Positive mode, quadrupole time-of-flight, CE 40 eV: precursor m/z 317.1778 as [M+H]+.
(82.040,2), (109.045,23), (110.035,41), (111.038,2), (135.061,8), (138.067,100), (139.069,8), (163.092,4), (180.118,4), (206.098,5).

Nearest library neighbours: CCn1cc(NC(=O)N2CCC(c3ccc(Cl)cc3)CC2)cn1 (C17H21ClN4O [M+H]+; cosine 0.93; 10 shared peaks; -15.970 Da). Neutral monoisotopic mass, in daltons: 316.1699. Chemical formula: C17H21FN4O. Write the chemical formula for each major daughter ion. 206.098 C12H13FNO+, 180.118 C11H15FN+, 163.092 C11H12F+, 138.067 C6H8N3O+, 135.061 C9H8F+, 110.035 C4H4N3O+, 109.045 C7H6F+. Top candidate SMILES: C1(Cc2ccc(F)cc2)CCCN1C(=O)Nc1cnn(CC)c1.
